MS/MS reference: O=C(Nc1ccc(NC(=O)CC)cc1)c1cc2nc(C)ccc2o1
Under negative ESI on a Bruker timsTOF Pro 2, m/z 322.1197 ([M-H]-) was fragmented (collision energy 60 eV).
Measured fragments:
+++ (over 30%) | 132.045, 133.040
++ (5 to 30%) | 90.035, 105.048
CCS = 188.0
